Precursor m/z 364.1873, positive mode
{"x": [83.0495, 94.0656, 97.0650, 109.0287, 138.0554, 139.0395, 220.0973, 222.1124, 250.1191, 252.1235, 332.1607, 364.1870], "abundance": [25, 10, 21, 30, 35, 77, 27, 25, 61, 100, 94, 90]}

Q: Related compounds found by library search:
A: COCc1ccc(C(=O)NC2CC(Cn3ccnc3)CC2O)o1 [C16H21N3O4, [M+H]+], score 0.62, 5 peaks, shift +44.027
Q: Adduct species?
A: [M+H]+
Q: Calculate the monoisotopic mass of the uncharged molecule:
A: 363.1794
Q: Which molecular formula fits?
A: C18H25N3O5
Q: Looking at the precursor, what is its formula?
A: C18H26N3O5+
Q: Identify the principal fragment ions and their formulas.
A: 332.1607 C17H22N3O4+, 252.1235 C13H18NO4+, 250.1191 C12H16N3O3+, 139.0395 C7H7O3+, 138.0554 C7H8NO2+
Q: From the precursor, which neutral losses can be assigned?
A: CH4O (methanol) to 332.1607
Q: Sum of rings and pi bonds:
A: 8
Q: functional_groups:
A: amide; methoxy; furan
Q: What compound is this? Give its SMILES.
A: c1cc(COC)oc1C(=O)NC(c1nc(C(C)C)no1)C1CCOCC1
Q: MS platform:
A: Bruker timsTOF Pro 2
Q: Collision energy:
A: 20 eV
Q: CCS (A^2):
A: 190.5
